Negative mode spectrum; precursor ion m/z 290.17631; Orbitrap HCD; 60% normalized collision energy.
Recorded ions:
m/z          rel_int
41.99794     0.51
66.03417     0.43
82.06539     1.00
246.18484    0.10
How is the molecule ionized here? [M-H]-. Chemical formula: C17H25NO3. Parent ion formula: C17H24NO3-. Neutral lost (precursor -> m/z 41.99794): C16H24O2. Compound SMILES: C(=O)(NC(CC(C)C)C(=O)O)c1ccc(C(C)(C)C)cc1.
